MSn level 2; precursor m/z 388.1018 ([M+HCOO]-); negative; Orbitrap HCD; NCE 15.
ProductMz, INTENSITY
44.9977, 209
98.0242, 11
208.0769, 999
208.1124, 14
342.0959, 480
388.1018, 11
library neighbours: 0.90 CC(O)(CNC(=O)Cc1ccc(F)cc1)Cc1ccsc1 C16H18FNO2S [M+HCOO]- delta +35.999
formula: C19H18FNO2S
precursor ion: C20H19FNO4S-
smiles: CC(O)(CNC(=O)Cc1ccc(F)cc1)c1cc2ccccc2s1
